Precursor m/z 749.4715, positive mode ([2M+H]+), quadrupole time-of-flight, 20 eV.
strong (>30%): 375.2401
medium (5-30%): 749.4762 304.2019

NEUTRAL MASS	374.2318
FORMULA	C20H30N4O3
SMILES	CCNC(=O)N1CCN(C(=O)c2ccc(CNC(=O)C(C)(C)C)cc2)CC1
